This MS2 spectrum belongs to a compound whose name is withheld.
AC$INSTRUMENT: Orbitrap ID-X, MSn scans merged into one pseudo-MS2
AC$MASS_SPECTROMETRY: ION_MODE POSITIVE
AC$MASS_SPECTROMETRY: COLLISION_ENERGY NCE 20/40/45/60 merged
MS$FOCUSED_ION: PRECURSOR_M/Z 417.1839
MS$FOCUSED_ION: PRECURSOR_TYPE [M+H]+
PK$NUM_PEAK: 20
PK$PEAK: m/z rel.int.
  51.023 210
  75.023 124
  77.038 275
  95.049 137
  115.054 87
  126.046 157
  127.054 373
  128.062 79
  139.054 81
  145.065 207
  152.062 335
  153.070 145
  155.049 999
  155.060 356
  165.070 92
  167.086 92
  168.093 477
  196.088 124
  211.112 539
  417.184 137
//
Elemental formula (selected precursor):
C22H29N2O4S+
Major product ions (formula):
211.112 C15H15O+; 196.088 C14H12O+; 128.062 C10H8+; 115.054 C9H7+; 95.049 C6H7O+; 77.038 C6H5+; 75.023 C6H3+; 51.023 C4H3+
Neutral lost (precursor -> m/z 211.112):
C7H14N2O3S
Elemental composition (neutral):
C22H28N2O4S
Structure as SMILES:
C1(c2ccc(C(C)(C)C)cc2)C(C(=O)OCCOC)=C(C)N=C2SC(C)C(=O)N21
